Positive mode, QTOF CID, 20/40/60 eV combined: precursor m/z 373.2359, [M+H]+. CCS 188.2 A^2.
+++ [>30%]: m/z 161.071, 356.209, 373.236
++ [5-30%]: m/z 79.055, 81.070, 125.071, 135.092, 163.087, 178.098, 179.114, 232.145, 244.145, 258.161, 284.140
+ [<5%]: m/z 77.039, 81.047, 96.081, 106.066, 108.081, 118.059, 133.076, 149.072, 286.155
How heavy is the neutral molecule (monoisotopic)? 372.2274
Composition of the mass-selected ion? C19H29N6O2+
Top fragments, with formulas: 356.209 C19H26N5O2+; 258.161 C15H20N3O+; 244.145 C14H18N3O+; 178.098 C9H12N3O+; 163.087 C9H11N2O+; 161.071 C9H9N2O+; 125.071 C6H9N2O+; 81.070 C6H9+
How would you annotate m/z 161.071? C9H9N2O+
Losses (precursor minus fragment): H3N (ammonia) to 356.209
Write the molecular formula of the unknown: C19H28N6O2
Rings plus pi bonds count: 9
Structural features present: amide, secondary amine, pyrazole
Assigned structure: CCc1noc(C2CCC(NCC3CCn4ncc(C(N)=O)c4C3)CC2)n1
